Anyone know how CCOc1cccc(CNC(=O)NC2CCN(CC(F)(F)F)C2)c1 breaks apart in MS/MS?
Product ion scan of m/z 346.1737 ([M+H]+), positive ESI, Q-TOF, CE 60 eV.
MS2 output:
**over 30%** 110.022 [C3H3F3N+] 152.069 [C6H9F3N+] 107.050
**5 to 30%** 83.011 [C2H2F3+] 135.081 77.040 91.055 150.053 [C6H7F3N+] 79.055 112.038 [C3H5F3N+]
**up to 5%** 92.032 [C3H4F2N+] 80.052
CCS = 180.7
